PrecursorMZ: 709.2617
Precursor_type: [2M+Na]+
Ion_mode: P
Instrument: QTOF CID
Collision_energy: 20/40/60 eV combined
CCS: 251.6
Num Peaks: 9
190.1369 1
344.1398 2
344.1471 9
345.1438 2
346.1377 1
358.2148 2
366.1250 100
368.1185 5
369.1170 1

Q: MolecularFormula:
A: C18H21N3O2S
Q: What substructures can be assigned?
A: amide; urea; benzene ring; thiophene
Q: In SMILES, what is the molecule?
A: CNC(=O)c1ccc(CNC(=O)NC2CCCc3sccc32)cc1
Q: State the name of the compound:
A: N-methyl-4-({[(4,5,6,7-tetrahydro-1-benzothiophen-4-yl)carbamoyl]amino}methyl)benzamide
